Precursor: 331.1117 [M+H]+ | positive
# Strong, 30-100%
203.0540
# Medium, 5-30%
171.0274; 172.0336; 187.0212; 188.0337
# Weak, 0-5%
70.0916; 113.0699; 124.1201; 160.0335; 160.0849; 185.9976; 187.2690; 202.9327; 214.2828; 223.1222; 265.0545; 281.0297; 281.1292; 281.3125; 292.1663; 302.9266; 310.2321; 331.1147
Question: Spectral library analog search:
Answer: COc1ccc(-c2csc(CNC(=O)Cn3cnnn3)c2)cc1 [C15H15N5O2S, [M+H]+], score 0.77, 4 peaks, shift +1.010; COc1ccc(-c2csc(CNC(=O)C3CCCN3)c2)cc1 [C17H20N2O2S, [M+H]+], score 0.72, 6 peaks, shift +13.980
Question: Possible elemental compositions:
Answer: C17H15F5O (+0.4 ppm), C13H21ClF2O5 (-0.4 ppm), C17H18N2O3S (+1.8 ppm), C15H20FO5P (+3.6 ppm), C12H19ClN6OS (+4.4 ppm); 74 CHNOPSFCl formulas within 10 ppm
Question: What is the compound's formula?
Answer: C17H18N2O3S
Question: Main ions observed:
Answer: 203.0540 C12H11OS+, 187.0212 C11H7OS+, 172.0336 C11H8S+
Question: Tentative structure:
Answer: COc1ccc(-c2ccc(CNC(=O)C3CCC(=O)N3)s2)cc1
Question: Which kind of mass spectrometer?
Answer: Bruker timsTOF Pro 2
Question: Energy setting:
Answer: stepped 20/40/60 eV
Question: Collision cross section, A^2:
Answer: 203.4
